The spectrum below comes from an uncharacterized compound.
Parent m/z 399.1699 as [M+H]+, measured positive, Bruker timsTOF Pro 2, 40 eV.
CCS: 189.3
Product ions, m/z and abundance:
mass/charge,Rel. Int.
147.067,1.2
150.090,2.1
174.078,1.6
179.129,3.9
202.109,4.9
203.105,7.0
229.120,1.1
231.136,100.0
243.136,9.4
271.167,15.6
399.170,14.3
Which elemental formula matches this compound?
C20H23ClN6O
Name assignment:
5-(2-{5-[3-(2-chlorophenoxy)pyrrolidin-1-yl]-4-ethyl-4H-1,2,4-triazol-3-yl}ethyl)pyrimidine
Translate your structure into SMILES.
CCn1c(CCc2cncnc2)nnc1N1CCC(Oc2ccccc2Cl)C1
